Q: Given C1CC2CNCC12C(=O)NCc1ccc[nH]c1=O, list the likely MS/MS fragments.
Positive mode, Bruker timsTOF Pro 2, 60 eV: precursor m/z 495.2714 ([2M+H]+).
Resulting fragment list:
intense [over 30%]: 248.140 [C13H18N3O2+]	141.104 [C7H13N2O+]	125.071 [C6H9N2O+]	124.077 [C7H10NO+]	108.045 [C6H6NO+]	96.082 [C6H10N+]
moderate [5 to 30%]: 230.133
Collision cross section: 219.3
